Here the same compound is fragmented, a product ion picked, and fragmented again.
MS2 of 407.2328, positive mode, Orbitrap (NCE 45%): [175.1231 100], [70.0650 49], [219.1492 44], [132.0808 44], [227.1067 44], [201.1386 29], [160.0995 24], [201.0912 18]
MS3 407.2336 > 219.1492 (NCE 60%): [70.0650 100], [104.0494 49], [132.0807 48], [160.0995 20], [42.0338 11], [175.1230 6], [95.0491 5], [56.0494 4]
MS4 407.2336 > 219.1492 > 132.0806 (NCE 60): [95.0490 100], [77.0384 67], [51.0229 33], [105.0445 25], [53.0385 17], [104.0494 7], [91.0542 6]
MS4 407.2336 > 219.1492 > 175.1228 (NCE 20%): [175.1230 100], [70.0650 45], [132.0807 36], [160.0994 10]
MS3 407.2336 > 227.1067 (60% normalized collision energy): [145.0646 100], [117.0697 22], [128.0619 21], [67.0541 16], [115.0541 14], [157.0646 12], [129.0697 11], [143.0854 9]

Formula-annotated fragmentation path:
C25H31N2O3+ -(C12H12O2)-> C13H19N2O+ -(C4H9NO)-> C9H10N+
C25H31N2O3+ -(C12H12O2)-> C13H19N2O+ -(C2H4O)-> C11H15N2+
C25H31N2O3+ -(C10H16N2O)-> C15H15O2+
Question: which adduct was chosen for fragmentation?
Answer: [M+H]+
Question: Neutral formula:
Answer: C25H30N2O3
Question: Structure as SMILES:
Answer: OC(COc1ccc2oc3c(c2c1)CCCC3)CN1CCN(c2ccccc2)CC1
